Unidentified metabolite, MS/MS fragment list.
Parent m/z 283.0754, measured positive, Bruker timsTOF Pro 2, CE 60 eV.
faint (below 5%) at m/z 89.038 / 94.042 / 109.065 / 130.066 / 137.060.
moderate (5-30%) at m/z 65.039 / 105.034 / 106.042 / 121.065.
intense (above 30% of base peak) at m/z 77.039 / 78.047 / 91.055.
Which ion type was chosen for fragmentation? [M+H]+
What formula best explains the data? C12H14N2O4S
SMILES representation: COc1ccc(S(=O)(=O)NCc2cocn2)c(C)c1
